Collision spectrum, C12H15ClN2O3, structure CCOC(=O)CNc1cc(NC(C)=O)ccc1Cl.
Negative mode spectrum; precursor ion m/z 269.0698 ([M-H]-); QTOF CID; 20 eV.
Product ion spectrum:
Peak m/z = 269.070 241.038 155.038 181.017 179.038 182.025 223.027 233.093 195.033 143.061 197.048 187.052 167.002 161.072 119.061
RA = 100 19 17 16 13 12 11 7 5 5 4 4 4 3 2
Ion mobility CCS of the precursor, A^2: 161.6
